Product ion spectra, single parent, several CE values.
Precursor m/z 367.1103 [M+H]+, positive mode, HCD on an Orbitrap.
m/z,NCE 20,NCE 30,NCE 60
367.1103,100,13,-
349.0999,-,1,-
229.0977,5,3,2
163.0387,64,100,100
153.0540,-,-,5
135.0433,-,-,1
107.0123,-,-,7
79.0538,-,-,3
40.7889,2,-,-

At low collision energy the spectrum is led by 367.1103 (C20H19N2O3S+); at high energy, 163.0387 (C9H7O3+) takes over.
- Determine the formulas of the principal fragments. 163.0387 C9H7O3+
- Molecular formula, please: C20H18N2O3S
- Which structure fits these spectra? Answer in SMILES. Cc1ccc(-c2csc(NC(=O)c3ccc4c(c3)OCCO4)n2)c(C)c1
